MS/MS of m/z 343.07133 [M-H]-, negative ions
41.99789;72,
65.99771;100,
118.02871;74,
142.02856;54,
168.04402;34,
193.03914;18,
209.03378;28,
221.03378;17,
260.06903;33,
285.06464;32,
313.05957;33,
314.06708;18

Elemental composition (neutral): C20H12N2O4. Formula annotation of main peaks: 313.05957 C19H9N2O3-, 168.04402 C11H6NO-, 41.99789 CNO-. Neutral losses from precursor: CH2O (formaldehyde) to 313.05957. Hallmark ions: 41.99789 = cyanate. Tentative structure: N#Cc1c(-c2ccc3c(c2)OCO3)c2c([nH]c1=O)-c1ccccc1OC2. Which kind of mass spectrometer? Orbitrap ID-X. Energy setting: NCE 60.
